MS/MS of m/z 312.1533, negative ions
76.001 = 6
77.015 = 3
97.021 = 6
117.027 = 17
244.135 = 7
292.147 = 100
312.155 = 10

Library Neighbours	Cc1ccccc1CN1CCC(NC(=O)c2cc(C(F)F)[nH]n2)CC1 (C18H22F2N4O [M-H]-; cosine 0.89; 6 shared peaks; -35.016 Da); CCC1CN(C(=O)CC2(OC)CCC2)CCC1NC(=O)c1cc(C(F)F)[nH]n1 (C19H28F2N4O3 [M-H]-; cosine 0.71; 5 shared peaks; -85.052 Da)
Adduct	[M-H]-
Neutral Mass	313.1602
Candidate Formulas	C15H21F2N3O2 (+1.3 ppm), C18H23N3S (-2.2 ppm), C13H20F5N3 (+9.1 ppm); 26 CHNOPSFCl formulas within 10 ppm
Formula	C15H21F2N3O2
Rdbe	6
Smiles	O=C(NC1CCOC2(CCCCC2)C1)c1cc(C(F)F)[nH]n1
Instrument	Bruker timsTOF Pro 2
Collision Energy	40 eV
Ccs	180.8
